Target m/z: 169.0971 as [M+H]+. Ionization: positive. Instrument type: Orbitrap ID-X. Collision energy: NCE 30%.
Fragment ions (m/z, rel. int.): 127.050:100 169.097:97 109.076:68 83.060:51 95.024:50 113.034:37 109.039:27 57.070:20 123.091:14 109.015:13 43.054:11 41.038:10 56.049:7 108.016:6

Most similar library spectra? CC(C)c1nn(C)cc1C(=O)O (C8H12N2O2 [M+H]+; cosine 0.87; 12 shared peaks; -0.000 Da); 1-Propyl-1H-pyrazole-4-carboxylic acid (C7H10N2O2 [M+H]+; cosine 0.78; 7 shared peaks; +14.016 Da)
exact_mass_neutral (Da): 168.0899
Which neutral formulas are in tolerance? C8H12N2O2 (-0.3 ppm)
What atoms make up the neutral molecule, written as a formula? C8H12N2O2
Assigned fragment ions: 113.034 C4H5N2O2+; 109.076 C6H9N2+; 109.039 C5H5N2O+; 95.024 C4H3N2O+; 57.070 C4H9+
Which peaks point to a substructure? 57.070 = butyl cation
Detected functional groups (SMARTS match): carboxylic acid; imidazole
Identify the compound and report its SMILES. CC(C)(C)c1[nH]cnc1C(=O)O
